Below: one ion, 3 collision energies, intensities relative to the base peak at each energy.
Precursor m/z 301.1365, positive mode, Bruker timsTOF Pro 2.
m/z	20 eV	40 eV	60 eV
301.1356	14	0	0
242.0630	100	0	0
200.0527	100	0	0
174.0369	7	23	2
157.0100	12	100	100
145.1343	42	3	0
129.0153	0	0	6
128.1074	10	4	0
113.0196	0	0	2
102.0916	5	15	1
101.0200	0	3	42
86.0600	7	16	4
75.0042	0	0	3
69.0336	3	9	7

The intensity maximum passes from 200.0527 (C9H8F2NO2+) at low energy to 157.0100 (C7H3F2O2+) at high energy.
1. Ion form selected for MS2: [M+H]+
2. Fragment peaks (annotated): 242.0630 C11H10F2NO3+, 200.0527 C9H8F2NO2+, 174.0369 C7H6F2NO2+, 157.0100 C7H3F2O2+, 145.1343 C7H17N2O+, 128.1074 C7H14NO+, 102.0916 C5H12NO+, 101.0200 C5H3F2+
3. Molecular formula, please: C14H18F2N2O3
4. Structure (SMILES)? CC(C)NC(=O)CC(C)NC(=O)c1c(O)cc(F)cc1F
